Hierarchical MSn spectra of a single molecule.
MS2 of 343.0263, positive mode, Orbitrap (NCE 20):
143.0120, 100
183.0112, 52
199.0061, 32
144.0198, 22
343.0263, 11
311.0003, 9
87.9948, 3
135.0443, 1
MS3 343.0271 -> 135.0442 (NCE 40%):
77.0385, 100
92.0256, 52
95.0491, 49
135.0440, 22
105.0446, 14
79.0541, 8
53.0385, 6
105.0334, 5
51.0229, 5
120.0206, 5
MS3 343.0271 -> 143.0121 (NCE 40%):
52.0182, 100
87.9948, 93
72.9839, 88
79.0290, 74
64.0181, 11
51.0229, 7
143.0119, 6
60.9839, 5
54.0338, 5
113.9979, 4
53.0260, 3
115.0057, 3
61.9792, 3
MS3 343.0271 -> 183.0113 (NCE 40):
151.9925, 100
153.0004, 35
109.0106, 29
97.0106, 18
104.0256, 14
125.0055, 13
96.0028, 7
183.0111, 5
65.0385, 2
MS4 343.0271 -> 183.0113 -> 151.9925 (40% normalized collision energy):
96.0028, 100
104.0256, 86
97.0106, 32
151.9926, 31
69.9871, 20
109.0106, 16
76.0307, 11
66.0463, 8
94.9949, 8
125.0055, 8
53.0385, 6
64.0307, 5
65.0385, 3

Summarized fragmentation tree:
C12H12ClN4O4S+ -(C4H5ClN4O2S)-> C8H7O2+
C12H12ClN4O4S+ -(C4H5ClN4O)-> C8H7O3S+ -(CH3O)-> C7H4O2S+
adduct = [M+H]+
formula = C12H11ClN4O4S
smiles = COC(=O)c1ccccc1S(=O)(=O)NNc1ccc(Cl)nn1
